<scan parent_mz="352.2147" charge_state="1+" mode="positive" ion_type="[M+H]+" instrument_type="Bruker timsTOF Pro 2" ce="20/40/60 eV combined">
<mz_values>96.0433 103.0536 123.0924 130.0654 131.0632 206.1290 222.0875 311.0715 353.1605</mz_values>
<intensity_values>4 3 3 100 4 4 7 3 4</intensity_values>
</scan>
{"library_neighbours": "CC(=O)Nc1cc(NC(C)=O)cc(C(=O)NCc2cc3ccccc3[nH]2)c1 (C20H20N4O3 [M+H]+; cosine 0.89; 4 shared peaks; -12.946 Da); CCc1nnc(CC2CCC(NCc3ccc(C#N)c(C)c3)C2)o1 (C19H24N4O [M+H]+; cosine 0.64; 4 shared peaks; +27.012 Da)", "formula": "C20H25N5O", "precursor_ion": "C20H26N5O+", "groups": "lactam; secondary amine; benzene ring; indole; pyrazole", "smiles": "Cc1nn(C)c(C)c1C1C(NCc2cccc3[nH]ccc23)CC(=O)N1C", "name": "(4R,5S)-4-{[(1H-indol-4-yl)methyl]amino}-1-methyl-5-(1,3,5-trimethyl-1H-pyrazol-4-yl)pyrrolidin-2-one"}
